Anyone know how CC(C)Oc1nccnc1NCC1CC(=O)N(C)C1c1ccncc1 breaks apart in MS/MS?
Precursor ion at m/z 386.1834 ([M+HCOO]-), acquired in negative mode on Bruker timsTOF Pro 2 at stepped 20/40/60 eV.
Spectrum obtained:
109.0287 | 9 / 117.0537 | 6 / 123.0441 | 8 / 298.1306 | 100 / 340.0602 | 2 / 340.1774 | 76
Collision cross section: 190.2
